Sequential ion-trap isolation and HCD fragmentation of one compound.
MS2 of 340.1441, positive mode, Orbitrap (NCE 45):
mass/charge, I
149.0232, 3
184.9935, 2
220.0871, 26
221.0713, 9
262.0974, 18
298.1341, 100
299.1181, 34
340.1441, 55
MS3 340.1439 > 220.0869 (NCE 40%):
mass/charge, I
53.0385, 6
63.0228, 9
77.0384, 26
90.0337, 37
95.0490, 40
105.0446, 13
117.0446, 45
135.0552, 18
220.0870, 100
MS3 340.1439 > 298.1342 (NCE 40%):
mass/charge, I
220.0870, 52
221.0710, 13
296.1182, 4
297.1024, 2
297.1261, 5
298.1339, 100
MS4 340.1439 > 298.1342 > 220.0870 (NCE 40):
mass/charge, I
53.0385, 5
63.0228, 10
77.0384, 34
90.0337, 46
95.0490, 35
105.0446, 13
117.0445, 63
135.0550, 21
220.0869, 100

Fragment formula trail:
C22H18N3O+ -(C8H8O)-> C14H10N3+
C22H18N3O+ -(C2H2O)-> C20H16N3+ -(C6H6)-> C14H10N3+
1. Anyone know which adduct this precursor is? [M+H]+
2. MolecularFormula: C22H17N3O
3. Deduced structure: CC(=O)Nc1ccc2nc(-c3ccccc3)c(-c3ccccc3)nc2c1
